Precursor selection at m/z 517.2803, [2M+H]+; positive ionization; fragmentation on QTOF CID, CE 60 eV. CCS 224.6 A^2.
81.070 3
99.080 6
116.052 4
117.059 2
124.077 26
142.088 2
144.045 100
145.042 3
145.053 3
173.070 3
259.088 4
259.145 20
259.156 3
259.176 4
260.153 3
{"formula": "C15H18N2O2", "smiles": "CC1(C)C(O)CCN1C(=O)c1cc2ccccn2c1", "name": "1-(indolizine-2-carbonyl)-2,2-dimethylpyrrolidin-3-ol"}
